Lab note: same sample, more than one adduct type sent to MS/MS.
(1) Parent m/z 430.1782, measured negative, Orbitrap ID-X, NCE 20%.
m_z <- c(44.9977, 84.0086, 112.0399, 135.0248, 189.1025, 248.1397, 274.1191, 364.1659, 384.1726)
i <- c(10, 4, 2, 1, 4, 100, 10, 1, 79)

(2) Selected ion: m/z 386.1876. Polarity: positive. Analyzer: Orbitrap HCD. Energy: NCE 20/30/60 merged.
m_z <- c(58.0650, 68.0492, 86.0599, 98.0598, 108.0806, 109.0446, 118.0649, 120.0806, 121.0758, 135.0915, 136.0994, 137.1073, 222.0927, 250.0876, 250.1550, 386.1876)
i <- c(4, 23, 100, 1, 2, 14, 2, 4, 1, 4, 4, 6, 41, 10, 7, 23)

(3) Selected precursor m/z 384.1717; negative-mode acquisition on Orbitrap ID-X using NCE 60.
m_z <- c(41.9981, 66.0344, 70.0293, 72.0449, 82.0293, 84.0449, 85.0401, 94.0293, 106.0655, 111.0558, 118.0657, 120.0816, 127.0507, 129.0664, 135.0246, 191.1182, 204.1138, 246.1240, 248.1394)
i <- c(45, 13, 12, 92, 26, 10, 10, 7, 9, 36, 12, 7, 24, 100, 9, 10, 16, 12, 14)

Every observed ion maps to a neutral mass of 385.1800 from 430.1782 as [M+HCOO]-, 385.1803 from 386.1876 as [M+H]+, 385.1790 from 384.1717 as [M-H]-.
Q: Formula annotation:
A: C21H24FN3O3
Q: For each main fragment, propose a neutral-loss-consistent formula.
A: from the [M+HCOO]- precursor, 384.1726 C21H23FN3O3-; 274.1191 C14H16N3O3-; 248.1397 C13H18N3O2-; 189.1025 C11H13N2O-; 84.0086 C3H2NO2-
Q: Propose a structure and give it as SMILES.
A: c1cncc(CC)c1CNC(=O)C1CC(O)CN1C(=O)Cc1ccccc1F
